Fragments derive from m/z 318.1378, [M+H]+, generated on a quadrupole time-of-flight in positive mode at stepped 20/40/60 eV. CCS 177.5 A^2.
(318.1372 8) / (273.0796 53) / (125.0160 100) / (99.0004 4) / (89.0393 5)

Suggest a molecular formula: C17H20ClN3O. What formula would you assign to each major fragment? 273.0796 C15H14ClN2O+; 125.0160 C7H6Cl+; 89.0393 C7H5+. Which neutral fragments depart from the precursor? C2H7N (dimethylamine or ethylamine) to 273.0796. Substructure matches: amide; tertiary amine; benzene ring; pyridine; aryl chloride. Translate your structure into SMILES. CN(C)CCN(Cc1ccc(Cl)cc1)C(=O)c1ccncc1. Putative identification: N-[(4-chlorophenyl)methyl]-N-[2-(dimethylamino)ethyl]pyridine-4-carboxamide.
